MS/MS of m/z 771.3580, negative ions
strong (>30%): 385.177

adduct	[2M-H]-
neutral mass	386.1842
formula	C21H26N2O5
precursor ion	C42H51N4O10-
instrument	Bruker timsTOF Pro 2
collision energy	20 eV
ccs	273.7
